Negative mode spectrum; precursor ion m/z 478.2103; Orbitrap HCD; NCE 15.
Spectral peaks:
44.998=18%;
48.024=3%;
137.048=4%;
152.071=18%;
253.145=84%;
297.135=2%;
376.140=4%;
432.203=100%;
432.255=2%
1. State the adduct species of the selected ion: [M+HCOO]-
2. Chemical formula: C24H27N5O3
3. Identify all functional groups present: methoxy, urea, benzene ring, piperidine
4. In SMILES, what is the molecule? COc1ccc(NC(=O)Nc2cccc(-c3ccc(N4CCCCC4)nn3)c2)c(OC)c1
5. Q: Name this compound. 3-(2,4-DIMETHOXYPHENYL)-1-{3-[6-(PIPERIDIN-1-YL)PYRIDAZIN-3-YL]PHENYL}UREA
